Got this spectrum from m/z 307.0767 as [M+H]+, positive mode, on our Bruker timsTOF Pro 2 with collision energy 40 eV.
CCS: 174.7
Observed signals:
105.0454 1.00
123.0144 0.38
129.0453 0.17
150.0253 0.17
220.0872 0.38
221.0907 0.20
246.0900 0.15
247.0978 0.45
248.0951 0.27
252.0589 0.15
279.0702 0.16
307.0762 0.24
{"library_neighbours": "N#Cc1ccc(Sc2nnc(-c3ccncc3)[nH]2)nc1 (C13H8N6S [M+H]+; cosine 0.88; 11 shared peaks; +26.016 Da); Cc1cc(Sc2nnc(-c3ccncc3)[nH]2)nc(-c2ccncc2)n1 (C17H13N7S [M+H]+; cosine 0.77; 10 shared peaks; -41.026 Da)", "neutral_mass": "306.0688", "formula": "C15H10N6S", "precursor_ion": "C15H11N6S+", "smiles": "c1ccc2nc(Sc3nnc(-c4ccncc4)[nH]3)cnc2c1"}
